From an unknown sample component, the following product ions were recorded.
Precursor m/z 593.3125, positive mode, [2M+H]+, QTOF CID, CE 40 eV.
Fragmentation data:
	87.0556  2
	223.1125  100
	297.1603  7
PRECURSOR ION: C36H41N4O4+
FORMULA: C18H20N2O2
GROUPS: urea, benzene ring
SMILES: CNC(=O)NCc1ccc(-c2ccc3c(c2)CC(C)O3)cc1
